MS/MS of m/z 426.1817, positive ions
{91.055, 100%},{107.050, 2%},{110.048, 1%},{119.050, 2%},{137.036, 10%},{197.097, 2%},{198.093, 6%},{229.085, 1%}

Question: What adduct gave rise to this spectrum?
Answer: [M+H]+
Question: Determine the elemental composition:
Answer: C26H23N3O3
Question: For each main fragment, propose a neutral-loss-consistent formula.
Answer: 198.093 C13H12NO+, 137.036 C6H5N2O2+, 91.055 C7H7+
Question: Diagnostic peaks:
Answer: 107.050 = hydroxybenzyl; 91.055 = benzyl/tropylium
Question: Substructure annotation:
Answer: amide, benzene ring
Question: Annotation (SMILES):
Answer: Cn1nc(C(=O)N(Cc2ccc(OCc3ccccc3)cc2)c2ccccc2)ccc1=O
Question: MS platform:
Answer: Bruker timsTOF Pro 2
Question: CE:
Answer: 40 eV
Question: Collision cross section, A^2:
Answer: 196.6
